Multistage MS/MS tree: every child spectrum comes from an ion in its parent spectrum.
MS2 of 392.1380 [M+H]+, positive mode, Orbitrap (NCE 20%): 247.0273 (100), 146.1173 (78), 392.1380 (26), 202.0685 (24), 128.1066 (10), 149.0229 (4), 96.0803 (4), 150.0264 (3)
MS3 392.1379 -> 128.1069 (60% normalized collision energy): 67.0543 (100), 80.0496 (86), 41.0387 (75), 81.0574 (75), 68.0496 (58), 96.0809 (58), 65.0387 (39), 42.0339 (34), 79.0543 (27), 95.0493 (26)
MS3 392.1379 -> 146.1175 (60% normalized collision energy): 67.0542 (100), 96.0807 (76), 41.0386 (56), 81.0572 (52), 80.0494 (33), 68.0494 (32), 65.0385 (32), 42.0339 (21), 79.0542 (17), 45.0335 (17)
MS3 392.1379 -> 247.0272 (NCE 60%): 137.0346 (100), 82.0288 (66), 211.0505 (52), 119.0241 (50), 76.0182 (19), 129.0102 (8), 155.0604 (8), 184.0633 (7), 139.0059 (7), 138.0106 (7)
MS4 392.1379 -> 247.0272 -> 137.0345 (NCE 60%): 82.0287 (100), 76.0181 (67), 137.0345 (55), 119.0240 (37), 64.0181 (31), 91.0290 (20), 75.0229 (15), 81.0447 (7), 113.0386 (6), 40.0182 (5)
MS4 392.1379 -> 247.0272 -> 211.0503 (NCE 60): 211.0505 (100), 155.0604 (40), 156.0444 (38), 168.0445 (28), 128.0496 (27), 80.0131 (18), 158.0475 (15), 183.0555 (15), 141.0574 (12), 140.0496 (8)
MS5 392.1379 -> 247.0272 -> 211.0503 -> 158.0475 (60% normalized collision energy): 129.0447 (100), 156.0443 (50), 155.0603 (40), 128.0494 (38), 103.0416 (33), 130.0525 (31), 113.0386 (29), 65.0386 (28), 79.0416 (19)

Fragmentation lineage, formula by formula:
C19H23ClN3O4+ -(C12H9ClN2O3)-> C7H14NO+
C19H23ClN3O4+ -(C12H7ClN2O2)-> C7H16NO2+
C19H23ClN3O4+ -(C7H15NO2)-> C12H8ClN2O2+ -(C6H3Cl)-> C6H5N2O2+
C19H23ClN3O4+ -(C7H15NO2)-> C12H8ClN2O2+ -(ClH)-> C12H7N2O2+ -(C3HO)-> C9H6N2O+
Question: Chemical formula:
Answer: C19H22ClN3O4
Question: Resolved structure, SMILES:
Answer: O(c1cc(NC(=O)N2CCC(O)(COC)CC2)ccn1)c1ccccc1Cl
